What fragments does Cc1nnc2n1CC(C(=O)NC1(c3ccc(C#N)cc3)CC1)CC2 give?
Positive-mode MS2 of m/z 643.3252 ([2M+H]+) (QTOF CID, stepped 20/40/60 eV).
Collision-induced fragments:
high [30-100%]:
322.166
mid [5-30%]:
164.083
low [0-5%]:
136.087
CCS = 240.5
